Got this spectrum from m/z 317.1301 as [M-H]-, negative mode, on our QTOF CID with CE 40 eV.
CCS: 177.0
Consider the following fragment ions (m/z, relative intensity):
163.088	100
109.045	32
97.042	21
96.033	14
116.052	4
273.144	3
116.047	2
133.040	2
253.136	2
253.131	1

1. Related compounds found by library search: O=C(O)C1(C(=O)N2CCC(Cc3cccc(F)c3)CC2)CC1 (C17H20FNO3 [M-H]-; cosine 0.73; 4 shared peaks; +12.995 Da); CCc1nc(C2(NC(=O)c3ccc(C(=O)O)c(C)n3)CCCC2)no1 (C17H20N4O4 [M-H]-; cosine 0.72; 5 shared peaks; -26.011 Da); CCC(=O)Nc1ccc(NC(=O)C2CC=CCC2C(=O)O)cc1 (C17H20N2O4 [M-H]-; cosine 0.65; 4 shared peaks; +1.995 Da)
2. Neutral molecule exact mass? 318.1380
3. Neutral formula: C17H19FN2O3
4. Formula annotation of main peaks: 163.088 C9H11N2O-; 109.045 C7H6F-; 96.033 C4H4N2O-
5. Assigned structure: O=C(O)c1coc(CN2CCCCC2Cc2ccccc2F)n1
